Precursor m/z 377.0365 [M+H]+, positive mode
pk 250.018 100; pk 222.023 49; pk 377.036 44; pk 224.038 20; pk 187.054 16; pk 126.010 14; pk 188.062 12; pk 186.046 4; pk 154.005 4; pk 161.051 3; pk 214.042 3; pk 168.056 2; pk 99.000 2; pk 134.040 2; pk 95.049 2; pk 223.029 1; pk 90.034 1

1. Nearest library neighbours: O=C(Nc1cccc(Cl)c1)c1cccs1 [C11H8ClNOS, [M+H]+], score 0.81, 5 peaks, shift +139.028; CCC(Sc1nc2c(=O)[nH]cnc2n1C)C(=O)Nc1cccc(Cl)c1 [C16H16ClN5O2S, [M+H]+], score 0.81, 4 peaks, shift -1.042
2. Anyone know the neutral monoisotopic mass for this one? 376.0294
3. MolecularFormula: C17H11Cl2FN4O
4. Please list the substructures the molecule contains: amide, aniline nitrogen, benzene ring, pyrimidine, aryl fluoride, aryl chloride
5. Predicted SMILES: O=C(Nc1ccccc1Cl)c1ccc(Nc2nc(Cl)ncc2F)cc1
6. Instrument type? Orbitrap ID-X
7. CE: NCE 20/45/60 merged
